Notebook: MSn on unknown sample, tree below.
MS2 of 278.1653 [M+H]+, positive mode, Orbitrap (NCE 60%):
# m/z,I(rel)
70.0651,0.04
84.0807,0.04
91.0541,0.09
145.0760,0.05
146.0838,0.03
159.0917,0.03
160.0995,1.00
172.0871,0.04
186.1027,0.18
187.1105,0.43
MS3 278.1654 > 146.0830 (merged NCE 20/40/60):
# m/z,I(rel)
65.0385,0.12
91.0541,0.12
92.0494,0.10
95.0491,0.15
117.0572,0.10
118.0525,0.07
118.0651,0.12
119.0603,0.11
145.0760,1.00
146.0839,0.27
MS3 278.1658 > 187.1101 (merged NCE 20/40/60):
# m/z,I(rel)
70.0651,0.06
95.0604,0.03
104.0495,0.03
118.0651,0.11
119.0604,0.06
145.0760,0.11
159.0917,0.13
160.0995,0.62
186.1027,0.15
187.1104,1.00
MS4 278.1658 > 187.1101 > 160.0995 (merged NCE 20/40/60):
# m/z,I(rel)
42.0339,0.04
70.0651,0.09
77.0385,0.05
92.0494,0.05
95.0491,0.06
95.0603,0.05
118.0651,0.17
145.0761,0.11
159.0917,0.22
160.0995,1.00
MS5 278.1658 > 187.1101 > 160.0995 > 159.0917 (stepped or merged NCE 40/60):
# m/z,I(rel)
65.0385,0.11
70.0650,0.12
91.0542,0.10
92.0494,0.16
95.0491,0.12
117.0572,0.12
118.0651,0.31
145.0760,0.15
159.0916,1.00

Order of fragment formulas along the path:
C18H20N3+ -(C7H7)-> C11H13N3+ -(CHN)-> C10H12N2+ -(H)-> C10H11N2+
formula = C18H19N3
smiles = Cc1nc(-c2cccc(NCc3ccccc3)c2)[nH]c1C
